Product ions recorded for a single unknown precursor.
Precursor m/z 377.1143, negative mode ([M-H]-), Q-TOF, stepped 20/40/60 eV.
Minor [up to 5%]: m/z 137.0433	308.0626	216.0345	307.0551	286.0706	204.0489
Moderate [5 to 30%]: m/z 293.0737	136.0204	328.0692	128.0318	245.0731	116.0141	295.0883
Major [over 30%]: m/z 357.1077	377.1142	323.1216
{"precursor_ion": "C19H19F2N2O2S-", "formula": "C19H20F2N2O2S", "groups": "amide, benzene ring, thiophene, aryl fluoride", "smiles": "CCN(CC(=O)Nc1c(F)cccc1F)C(=O)c1csc2c1CCCC2"}
